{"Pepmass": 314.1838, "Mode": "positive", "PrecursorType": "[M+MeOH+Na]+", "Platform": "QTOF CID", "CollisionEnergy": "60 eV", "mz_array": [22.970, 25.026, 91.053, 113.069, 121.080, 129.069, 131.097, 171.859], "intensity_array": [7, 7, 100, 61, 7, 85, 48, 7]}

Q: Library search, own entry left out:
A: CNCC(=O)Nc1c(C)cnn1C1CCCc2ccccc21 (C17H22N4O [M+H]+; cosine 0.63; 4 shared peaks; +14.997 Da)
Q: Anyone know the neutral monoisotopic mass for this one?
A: 259.1685
Q: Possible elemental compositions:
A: C15H21N3O (-0.4 ppm), C13H26NO2P (-6.8 ppm), C14H26ClNO (-7.4 ppm); 6 CHNOPSFCl formulas within 10 ppm
Q: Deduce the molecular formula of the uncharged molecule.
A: C15H21N3O
Q: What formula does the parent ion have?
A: C16H25N3NaO2+
Q: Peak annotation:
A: 129.069 C10H9+; 91.053 C7H7+
Q: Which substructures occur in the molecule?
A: benzene ring
Q: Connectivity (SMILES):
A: CCc1ccc(C)cc1OCc1nnc(C)n1CC
